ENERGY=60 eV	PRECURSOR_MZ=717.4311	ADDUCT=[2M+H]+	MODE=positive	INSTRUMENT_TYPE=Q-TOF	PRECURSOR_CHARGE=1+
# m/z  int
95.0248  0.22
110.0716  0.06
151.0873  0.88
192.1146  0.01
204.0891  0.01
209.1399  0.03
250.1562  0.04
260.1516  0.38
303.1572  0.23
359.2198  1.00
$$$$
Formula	C18H26N6O2
Precursor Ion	C36H53N12O4+
Rdbe	9
Smiles	COC1CC(c2nnc3n2CCC3)N(C(=O)c2cnn(C(C)(C)C)c2)C1
